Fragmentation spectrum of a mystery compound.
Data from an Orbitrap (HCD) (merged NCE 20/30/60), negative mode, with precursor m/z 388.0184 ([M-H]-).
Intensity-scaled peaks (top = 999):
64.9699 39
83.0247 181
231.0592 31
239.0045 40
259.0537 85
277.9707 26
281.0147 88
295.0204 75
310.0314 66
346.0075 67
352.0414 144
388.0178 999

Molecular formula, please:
C14H16ClN3O4S2
What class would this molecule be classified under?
Benzenoids > Benzene and substituted derivatives > Benzenesulfonamides
SMILES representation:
CC(=O)Nc1nc(C)c(-c2ccc(Cl)c(S(=O)(=O)NCCO)c2)s1
Annotated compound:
PIK-93
